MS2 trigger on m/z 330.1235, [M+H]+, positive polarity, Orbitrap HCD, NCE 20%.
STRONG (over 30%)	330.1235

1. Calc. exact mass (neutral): 329.1164
2. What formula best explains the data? C20H15N3O2
